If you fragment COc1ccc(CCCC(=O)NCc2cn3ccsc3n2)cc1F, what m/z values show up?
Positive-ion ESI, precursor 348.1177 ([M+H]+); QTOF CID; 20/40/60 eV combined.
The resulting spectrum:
>30%: [137.0172 [C6H5N2S+]]
5-30%: [111.0016,154.0438 [C6H8N3S+],348.1185 [C17H19FN3O2S+]]
<5%: [139.0558 [C8H8FO+]]
Collision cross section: 167.3
